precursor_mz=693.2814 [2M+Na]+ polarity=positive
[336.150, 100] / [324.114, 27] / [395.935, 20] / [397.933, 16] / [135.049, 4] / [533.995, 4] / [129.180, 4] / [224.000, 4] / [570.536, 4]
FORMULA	C17H19F2N3O2
INSTRUMENT	Bruker timsTOF Pro 2
COLLISION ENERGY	20 eV
CCS	252.1
